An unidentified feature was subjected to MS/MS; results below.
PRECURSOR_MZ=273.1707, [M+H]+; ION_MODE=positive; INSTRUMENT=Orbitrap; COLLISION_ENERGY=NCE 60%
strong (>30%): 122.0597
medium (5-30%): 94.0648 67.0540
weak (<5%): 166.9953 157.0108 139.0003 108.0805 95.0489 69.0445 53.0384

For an [M+H]+ ion, the uncharged species has mass 273.1707 - 1.0073 = 272.1634 Da.
For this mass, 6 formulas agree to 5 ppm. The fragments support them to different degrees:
C15H28S2 +0.7 ppm, 9%
C15H20N4O -1.1 ppm, 96%
C14H24O5 +3.9 ppm, 10%
C8H17FN10 +4.6 ppm, 19%
Assigning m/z 122.0597 as C7H8NO+ works for C15H20N4O; the same peak has no subformula in C8H17FN10.
Since C15H20N4O explains more fragment intensity than any rival, it was chosen (-1.1 ppm, RDBE 8).
Observed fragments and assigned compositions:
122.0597 C7H8NO+, loss of C8H13N3
108.0805 C7H10N+, loss of C8H11N3O
94.0648 C6H8N+, loss of C9H13N3O
67.0540 C5H7+, loss of C10H14N4O
53.0384 C4H5+, loss of C11H16N4O
Substructures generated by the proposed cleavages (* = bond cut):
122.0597 *C(=O)c1ccc(C)n1C
94.0648 *c1ccc(C)n1C
Match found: C15H20N4O / Cn1c(C)ccc1C(=O)N1CCC(n2ccnc2)CC1
